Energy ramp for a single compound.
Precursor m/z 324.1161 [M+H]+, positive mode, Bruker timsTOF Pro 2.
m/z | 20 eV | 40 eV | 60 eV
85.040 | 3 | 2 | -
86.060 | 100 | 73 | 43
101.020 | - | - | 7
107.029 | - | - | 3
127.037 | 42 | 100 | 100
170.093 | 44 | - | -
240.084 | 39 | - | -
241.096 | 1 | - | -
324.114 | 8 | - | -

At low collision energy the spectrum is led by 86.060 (C4H8NO+); at high energy, 127.037 (C7H5F2+) takes over.
{"fragments": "240.084 C12H12F2NO2+, 127.037 C7H5F2+, 86.060 C4H8NO+", "formula": "C15H15F2N3O3", "smiles": "Cc1noc(C2COCCN2C(=O)Cc2ccc(F)cc2F)n1", "name": "2-(2,4-difluorophenyl)-1-[3-(3-methyl-1,2,4-oxadiazol-5-yl)morpholin-4-yl]ethan-1-one"}
